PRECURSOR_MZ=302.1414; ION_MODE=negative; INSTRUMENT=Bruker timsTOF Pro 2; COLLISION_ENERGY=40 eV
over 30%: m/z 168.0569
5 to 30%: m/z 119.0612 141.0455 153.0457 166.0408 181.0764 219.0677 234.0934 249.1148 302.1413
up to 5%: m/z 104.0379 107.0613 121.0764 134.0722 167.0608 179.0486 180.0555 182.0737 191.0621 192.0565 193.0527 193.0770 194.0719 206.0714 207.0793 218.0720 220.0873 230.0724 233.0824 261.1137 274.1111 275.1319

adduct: [M-H]-
formula: C18H17N5
smiles: N#Cc1cc(NCc2c3c(nn2C)CCC3)nc2ccccc12
